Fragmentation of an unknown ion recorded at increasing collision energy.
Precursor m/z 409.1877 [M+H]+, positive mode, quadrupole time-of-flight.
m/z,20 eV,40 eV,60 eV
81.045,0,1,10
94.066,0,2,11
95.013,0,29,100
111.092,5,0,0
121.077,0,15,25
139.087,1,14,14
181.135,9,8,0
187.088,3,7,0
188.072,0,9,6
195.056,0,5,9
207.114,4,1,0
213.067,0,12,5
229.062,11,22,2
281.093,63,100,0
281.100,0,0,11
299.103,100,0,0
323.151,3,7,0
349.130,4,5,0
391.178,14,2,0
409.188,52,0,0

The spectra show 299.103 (C16H15N2O4+) as the strongest signal at low energy, with 95.013 (C5H3O2+) taking its place at high energy.
{"formula": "C22H24N4O4", "smiles": "N(C(=O)c1ccoc1)c1cccc(NC(=O)C2CCOC2c2cnn(C(C)C)c2)c1", "name": "N-{3-[(2S,3S)-2-[1-(propan-2-yl)-1H-pyrazol-4-yl]oxolane-3-amido]phenyl}furan-3-carboxamide"}
